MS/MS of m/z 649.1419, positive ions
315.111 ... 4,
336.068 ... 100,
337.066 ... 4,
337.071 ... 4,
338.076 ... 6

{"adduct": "[2M+Na]+", "formula": "C17H15NO3S", "instrument": "Bruker timsTOF Pro 2", "collision_energy": "40 eV", "ccs": "253.7"}
